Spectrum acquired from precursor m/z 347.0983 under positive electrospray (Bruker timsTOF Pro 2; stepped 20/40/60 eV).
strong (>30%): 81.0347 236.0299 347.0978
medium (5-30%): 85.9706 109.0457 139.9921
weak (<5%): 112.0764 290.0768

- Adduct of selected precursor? [M+H]+
- From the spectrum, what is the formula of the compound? C16H15FN4O2S
- Functional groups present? urea; benzene ring; furan; aryl fluoride
- Canonical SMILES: CN(Cc1ccco1)C(=O)Nc1nnc(Cc2cccc(F)c2)s1
